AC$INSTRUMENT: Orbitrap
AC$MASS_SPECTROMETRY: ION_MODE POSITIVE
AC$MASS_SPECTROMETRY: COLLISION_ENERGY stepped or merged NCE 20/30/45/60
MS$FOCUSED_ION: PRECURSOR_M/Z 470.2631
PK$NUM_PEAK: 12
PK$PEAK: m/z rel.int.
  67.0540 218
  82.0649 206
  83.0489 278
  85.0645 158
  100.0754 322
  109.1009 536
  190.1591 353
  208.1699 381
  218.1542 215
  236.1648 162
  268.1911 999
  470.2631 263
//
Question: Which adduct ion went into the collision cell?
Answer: [M+H]+
Question: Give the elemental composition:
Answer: C24H34F3N3O3
Question: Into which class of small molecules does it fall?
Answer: Amino acids, peptides, and analogues
Question: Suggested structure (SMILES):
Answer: COC1COCCC1NC1CCC(C(=O)N2CCc3ncc(C(F)(F)F)cc3C2)(C(C)C)C1
